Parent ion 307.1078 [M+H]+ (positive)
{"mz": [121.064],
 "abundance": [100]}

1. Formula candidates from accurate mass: C18H14N2O3 (+0.3 ppm), C6H14F4N8S (+2.3 ppm), C13H14F4N2O2 (+4.5 ppm); 25 CHNOPSFCl formulas within 5 ppm
2. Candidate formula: C18H14N2O3
3. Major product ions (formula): 121.064 C8H9O+
4. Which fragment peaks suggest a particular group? 121.064 = methoxybenzyl
5. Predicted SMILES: c1ccc2oc(=O)c3ncn(Cc4ccc(OC)cc4)c3c2c1
6. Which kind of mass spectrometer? Orbitrap ID-X
7. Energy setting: NCE 15
